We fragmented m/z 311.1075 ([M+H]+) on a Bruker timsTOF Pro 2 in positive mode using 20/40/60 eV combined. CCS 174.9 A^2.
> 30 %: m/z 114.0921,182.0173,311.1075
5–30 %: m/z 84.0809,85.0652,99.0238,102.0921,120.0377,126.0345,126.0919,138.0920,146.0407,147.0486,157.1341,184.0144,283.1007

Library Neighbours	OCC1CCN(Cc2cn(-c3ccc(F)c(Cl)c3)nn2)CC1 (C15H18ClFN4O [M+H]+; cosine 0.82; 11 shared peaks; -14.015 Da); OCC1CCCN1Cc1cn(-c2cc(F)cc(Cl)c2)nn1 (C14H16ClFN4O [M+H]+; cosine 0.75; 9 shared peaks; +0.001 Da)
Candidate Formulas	C17H17F3S (-0.3 ppm), C15H14N6S (+0.5 ppm), C14H16ClFN4O (+1.8 ppm), C11H17ClF2N4O2 (-1.9 ppm), C13H16FN4O2P (+2.4 ppm); 54 CHNOPSFCl formulas within 10 ppm
Formula	C14H16ClFN4O
Precursor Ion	C14H17ClFN4O+
Smiles	OCC1CCCN1Cc1cn(-c2ccc(F)c(Cl)c2)nn1
Name	[(2S)-1-{[1-(3-chloro-4-fluorophenyl)-1H-1,2,3-triazol-4-yl]methyl}pyrrolidin-2-yl]methanol
